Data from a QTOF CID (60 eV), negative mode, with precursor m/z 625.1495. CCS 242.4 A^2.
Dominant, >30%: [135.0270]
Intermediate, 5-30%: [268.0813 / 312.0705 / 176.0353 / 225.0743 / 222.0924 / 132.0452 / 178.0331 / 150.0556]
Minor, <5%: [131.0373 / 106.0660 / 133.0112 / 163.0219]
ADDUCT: [2M-H]-
FORMULA: C17H15NO3S
SMILES: O=C(O)c1cccc(CNC(=O)C2CSc3ccccc32)c1
NAME: 3-{[(2,3-dihydro-1-benzothiophen-3-yl)formamido]methyl}benzoic acid
